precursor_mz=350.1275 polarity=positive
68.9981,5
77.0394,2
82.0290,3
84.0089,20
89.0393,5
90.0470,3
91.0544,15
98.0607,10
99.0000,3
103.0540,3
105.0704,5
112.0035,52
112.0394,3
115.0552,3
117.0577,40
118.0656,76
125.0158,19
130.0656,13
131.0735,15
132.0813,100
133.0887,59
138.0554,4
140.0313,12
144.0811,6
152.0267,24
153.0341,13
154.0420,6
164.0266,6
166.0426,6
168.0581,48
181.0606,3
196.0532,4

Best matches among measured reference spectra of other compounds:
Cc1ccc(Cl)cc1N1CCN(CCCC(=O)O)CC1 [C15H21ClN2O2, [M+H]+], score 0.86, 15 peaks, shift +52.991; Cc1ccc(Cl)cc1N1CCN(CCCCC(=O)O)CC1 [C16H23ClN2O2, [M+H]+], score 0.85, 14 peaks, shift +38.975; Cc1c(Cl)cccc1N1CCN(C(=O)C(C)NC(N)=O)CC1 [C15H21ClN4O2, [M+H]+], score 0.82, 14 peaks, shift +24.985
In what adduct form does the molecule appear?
[M+H]+
Enter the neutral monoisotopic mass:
349.1193
Which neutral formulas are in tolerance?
C8H22ClFN7O3P (+2.3 ppm), C17H20ClN3O3 (+2.6 ppm), C10H25ClN3O6P (+9.4 ppm); 81 CHNOPSFCl formulas within 10 ppm
Q: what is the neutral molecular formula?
C17H20ClN3O3
What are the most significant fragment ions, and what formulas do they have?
168.0581 C9H11ClN+; 152.0267 C8H7ClN+; 133.0887 C9H11N+; 132.0813 C9H10N+; 118.0656 C8H8N+; 117.0577 C8H7N+; 112.0035 C4H2NO3+; 84.0089 C3H2NO2+
Which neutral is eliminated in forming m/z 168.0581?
C8H10N2O3
Structure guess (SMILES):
c1ccc(Cl)c(C)c1N1CCN(C(=O)c2cc(OCC)no2)CC1
Instrument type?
Bruker timsTOF Pro 2
Energy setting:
60 eV
CCS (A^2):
188.9
